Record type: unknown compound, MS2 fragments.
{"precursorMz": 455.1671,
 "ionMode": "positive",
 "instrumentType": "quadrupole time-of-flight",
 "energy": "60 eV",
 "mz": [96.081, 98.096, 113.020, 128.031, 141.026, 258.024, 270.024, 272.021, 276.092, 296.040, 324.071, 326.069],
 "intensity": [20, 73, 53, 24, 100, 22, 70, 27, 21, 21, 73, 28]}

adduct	[M+H]+
formula	C21H25ClF2N4O3
smiles	c1cc(F)cc(F)c1-n1ncc(N2CCCC(N(C)C(=O)OC(C)(C)C)C2)c(Cl)c1=O
